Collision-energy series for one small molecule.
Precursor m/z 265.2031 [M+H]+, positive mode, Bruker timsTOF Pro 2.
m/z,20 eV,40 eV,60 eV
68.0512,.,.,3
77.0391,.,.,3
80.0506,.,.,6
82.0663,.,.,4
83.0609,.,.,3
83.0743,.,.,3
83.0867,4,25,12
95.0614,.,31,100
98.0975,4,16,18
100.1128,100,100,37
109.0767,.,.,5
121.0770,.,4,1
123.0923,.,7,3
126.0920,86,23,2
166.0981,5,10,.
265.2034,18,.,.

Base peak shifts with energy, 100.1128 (C6H14N+) first, then 95.0614 (C5H7N2+) at the top of the ramp.
Fragment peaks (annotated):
126.0920 C7H12NO+, 100.1128 C6H14N+, 98.0975 C6H12N+, 95.0614 C5H7N2+, 83.0867 C6H11+
Formula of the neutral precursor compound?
C14H24N4O
Inferred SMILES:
Cc1[nH]ncc1CCCNC(=O)N1CCCCC1C
